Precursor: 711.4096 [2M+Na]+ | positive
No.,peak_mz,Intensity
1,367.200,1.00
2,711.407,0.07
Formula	C20H28N2O3
Fragments	367.200 C20H28N2NaO3+
Instrument	Bruker timsTOF Pro 2
Collision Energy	20 eV
Ccs	259.7
